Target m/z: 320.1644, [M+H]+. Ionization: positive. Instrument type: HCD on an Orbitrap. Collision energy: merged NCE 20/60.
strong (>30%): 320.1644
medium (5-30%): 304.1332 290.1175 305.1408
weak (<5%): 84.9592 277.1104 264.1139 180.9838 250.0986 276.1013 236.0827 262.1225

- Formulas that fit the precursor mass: C21H21NO2 (-0.3 ppm), C13H25N3O4S (+1.7 ppm), C16H22ClN5 (+2.4 ppm), C14H21N7S (-2.5 ppm), C16H24F3NS (-3.2 ppm); 16 CHNOPSFCl formulas within 5 ppm
- Write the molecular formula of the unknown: C21H21NO2
- Neutral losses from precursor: CH3 (a methyl radical) to 305.1408
- Compound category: Benzenoids / Phenanthrenes and derivatives
- Structure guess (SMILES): Cc1nc2c(o1)c1c3c(ccc1c1occ(C)c21)C(C)(C)CCC3
- Proper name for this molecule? Neosalvianen
